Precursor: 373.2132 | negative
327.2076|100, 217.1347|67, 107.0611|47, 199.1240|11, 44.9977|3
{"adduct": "[M+HCOO]-", "formula": "C20H28N2O2", "precursor_ion": "C21H29N2O4-", "neutral_losses": "CH2O2 (formic acid from the adduct) to 327.2076", "smiles": "C1(C(=O)Nc2ccccc2NC(=O)C2CCCCC2)CCCCC1", "instrument": "Orbitrap ID-X", "collision_energy": "stepped or merged NCE 15/20/60"}
